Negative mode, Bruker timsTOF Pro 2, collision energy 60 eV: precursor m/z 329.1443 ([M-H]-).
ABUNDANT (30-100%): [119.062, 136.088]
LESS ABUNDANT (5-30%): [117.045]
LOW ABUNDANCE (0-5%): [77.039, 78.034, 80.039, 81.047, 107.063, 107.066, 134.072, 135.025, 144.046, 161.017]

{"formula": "C17H22N4OS", "smiles": "CSc1ccccc1C(C)NC(=O)NC1CCCc2cn[nH]c21"}
